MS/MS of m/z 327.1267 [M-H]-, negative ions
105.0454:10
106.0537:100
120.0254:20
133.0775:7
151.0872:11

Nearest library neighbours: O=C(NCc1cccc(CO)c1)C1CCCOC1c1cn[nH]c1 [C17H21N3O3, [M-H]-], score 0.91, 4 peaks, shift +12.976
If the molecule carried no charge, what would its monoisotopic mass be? 328.1336
Which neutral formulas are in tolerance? C17H17FN4O2 (+1.3 ppm), C20H16N4O (+4.8 ppm), C10H22F2N6S2 (+7.4 ppm), C13H13FN10 (+9.5 ppm); 51 CHNOPSFCl formulas within 10 ppm
Elemental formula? C17H17FN4O2
Inferred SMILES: N#Cc1ccc(CNC(=O)C2CCCOC2c2cn[nH]c2)cc1F
Instrument: Bruker timsTOF Pro 2
Collision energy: 60 eV
Collision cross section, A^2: 184.0
